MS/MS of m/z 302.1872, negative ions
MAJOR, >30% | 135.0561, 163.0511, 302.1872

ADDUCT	[M-H]-
NEUTRAL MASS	303.1947
CANDIDATE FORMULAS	C17H25N3O2 (-0.7 ppm), C15H30NO3P (-6.1 ppm), C15H24F3N3 (+7.4 ppm); 10 CHNOPSFCl formulas within 10 ppm
FORMULA	C17H25N3O2
RDBE	7
SMILES	c1(=O)[nH]c(C)nc(C)c1CC(=O)N1CCC2CCCCC2C1
INSTRUMENT	Bruker timsTOF Pro 2
COLLISION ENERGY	20/40/60 eV combined
CCS	172.3
